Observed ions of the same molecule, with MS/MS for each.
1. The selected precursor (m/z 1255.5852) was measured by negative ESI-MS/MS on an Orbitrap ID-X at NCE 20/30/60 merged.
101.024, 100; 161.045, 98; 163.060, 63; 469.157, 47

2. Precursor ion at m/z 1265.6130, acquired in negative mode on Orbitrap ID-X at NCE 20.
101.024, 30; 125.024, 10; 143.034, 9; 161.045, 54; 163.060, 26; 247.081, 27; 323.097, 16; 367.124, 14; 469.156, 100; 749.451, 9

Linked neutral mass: 1220.6158 from 1255.5852 as [M+Cl]-; 1220.6148 from 1265.6130 as [M+HCOO]-
Molecular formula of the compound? C59H96O26
What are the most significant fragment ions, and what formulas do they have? from the [M+Cl]- precursor, 163.060 C6H11O5-, 161.045 C6H9O5-, 101.024 C4H5O3-
Classification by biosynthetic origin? Terpenoids > Triterpenoids > Oleanane triterpenoids
Any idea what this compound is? Ciwujianoside A1
Enter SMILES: CC1OC(OC2C(CO)OC(OCC3OC(OC(=O)C45CCC(C)(C)CC4C4=CCC6C7(C)CCC(OC8OCC(O)C(O)C8OC8OC(CO)C(O)C(O)C8O)C(C)(C)C7CCC6(C)C4(C)CC5)C(O)C(O)C3O)C(O)C2O)C(O)C(O)C1O
